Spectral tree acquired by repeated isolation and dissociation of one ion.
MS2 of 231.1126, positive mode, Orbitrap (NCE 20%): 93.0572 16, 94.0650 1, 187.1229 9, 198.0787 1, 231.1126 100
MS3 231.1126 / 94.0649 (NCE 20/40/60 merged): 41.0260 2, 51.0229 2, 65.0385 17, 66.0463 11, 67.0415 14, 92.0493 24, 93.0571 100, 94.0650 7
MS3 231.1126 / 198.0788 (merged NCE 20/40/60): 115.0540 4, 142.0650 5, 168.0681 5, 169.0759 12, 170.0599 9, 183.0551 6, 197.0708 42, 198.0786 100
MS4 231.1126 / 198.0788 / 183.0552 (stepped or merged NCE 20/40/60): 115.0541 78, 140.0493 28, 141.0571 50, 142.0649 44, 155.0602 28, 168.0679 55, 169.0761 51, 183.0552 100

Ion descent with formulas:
C13H15N2O2+, minus C7H7NO2 gives C6H8N+
C13H15N2O2+, minus CH5O gives C12H10N2O+, minus CH3 gives C11H7N2O+
1. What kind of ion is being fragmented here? [M+H]+
2. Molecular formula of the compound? C13H14N2O2
3. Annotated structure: OC(=O)c1cc(C)n(Cc2ccncc2)c1C
